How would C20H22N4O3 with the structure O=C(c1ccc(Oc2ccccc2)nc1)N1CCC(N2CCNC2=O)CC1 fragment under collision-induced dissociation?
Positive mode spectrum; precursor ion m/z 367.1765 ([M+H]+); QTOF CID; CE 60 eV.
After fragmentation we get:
m/e | Relative intensity | Annotation
77.039 | 19 | C6H5+
87.056 | 2 | C3H7N2O+
95.013 | 16 | 
104.050 | 28 | C7H6N+
115.055 | 57 | 
122.024 | 6 | C6H4NO2+
125.071 | 6 | C6H9N2O+
127.055 | 3 | 
130.066 | 8 | 
140.050 | 2 | C10H6N+
141.058 | 6 | C10H7N+
142.066 | 61 | C10H8N+
169.052 | 2 | 
170.061 | 100 | C11H8NO+
198.056 | 47 | C12H8NO2+
200.071 | 2 | C12H10NO2+
227.082 | 3 | C13H11N2O2+
Collision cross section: 192.1
